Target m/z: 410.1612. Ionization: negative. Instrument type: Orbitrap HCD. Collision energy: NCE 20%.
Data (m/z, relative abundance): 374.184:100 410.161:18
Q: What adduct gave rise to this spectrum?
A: [M+Cl]-
Q: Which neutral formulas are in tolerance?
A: C13H28F3N5O2S (+0.6 ppm), C18H25N5O4 (+3.1 ppm), C16H27F2N5OS (+3.6 ppm); 28 CHNOPSFCl formulas within 5 ppm
Q: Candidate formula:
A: C18H25N5O4
Q: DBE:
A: 9
Q: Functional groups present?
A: amide; methoxy; benzene ring
Q: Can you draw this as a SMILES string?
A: COc1cc(C(=O)NCc2nnnn2C2CCCCC2)cc(OC)c1OC
